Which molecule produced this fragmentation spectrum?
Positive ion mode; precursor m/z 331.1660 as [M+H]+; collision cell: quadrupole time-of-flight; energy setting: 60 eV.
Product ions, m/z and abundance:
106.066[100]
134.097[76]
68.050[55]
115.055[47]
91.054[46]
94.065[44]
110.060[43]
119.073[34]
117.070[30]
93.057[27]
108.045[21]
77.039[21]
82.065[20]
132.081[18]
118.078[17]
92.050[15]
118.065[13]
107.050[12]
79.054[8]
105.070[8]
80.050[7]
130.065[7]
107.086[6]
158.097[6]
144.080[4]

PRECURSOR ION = C18H23N2O4+
DIAGNOSTIC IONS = 77.039 = phenyl
FORMULA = C18H22N2O4
SMILES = Cc1noc(C)c1CCC(=O)Nc1ccc(C(C)(C)C(=O)O)cc1
NAME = 2-{4-[3-(3,5-dimethyl-1,2-oxazol-4-yl)propanamido]phenyl}-2-methylpropanoic acid
